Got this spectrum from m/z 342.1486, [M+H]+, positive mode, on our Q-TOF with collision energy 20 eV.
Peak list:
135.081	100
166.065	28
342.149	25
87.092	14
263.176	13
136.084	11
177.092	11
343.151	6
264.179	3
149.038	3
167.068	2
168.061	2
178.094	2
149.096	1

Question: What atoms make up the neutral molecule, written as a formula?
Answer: C15H23N3O4S
Question: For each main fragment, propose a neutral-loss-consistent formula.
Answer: 263.176 C15H23N2O2+; 177.092 C11H13O2+; 135.081 C9H11O+; 87.092 C4H11N2+
Question: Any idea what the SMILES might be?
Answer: COc1ccccc1C(C)CC(=O)N1CCN(S(N)(=O)=O)CC1
